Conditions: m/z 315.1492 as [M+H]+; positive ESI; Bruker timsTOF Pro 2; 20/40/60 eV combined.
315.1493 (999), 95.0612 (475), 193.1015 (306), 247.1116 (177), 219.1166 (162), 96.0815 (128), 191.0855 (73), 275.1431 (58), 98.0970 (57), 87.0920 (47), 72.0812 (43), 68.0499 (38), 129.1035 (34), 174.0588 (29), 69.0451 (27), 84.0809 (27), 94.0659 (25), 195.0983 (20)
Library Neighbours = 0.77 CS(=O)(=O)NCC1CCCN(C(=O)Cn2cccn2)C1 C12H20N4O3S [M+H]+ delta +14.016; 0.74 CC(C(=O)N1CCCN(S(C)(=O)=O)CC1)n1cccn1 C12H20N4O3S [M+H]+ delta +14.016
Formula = C13H22N4O3S
Fragments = 247.1116 C10H19N2O3S+; 219.1166 C9H19N2O2S+; 193.1015 C7H17N2O2S+; 96.0815 C6H10N+; 95.0612 C5H7N2+
Diagnostic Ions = 84.0809 = tetrahydropyridinium (piperidine type)
Groups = amide; sulfonamide; piperidine; pyrazole
Smiles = CC(C(=O)N1CCCC(CNS(C)(=O)=O)C1)n1cccn1
